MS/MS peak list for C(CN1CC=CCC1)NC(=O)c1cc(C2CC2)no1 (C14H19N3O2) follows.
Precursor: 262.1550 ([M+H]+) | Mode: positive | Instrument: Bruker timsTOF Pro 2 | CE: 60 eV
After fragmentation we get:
136.0402=0.07 (C7H6NO2+)
108.0450=0.48 (C6H6NO+)
96.0449=0.11 (C5H6NO+)
80.0498=0.85 (C5H6N+)
80.0136=0.02 (C4H2NO+)
78.0341=0.07 (C5H4N+)
72.0448=1.00 (C3H6NO+)
68.0501=0.03 (C4H6N+)
68.0129=0.07 (C3H2NO+)
